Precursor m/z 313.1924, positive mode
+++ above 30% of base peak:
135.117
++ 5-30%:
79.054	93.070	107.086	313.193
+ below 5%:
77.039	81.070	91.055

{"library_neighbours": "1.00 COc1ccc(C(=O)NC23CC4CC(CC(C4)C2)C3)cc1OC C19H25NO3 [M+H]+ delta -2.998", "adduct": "[M+H]+", "neutral_mass": "312.1838", "candidate_formulas": "C17H29O3P (-1.0 ppm), C19H24N2O2 (+4.3 ppm), C15H30ClFO3 (-5.2 ppm), C16H25F5 (-8.1 ppm); 25 CHNOPSFCl formulas within 10 ppm", "formula": "C19H24N2O2", "precursor_ion": "C19H25N2O2+", "fragments": "135.117 C10H15+, 107.086 C8H11+, 93.070 C7H9+, 79.054 C6H7+", "groups": "amide; nitrile; furan", "smiles": "Cc1cc(C(=O)N(CCC#N)C23CC4CC(CC(C4)C2)C3)co1", "instrument": "Bruker timsTOF Pro 2", "collision_energy": "20/40/60 eV combined", "ccs": "253.5"}
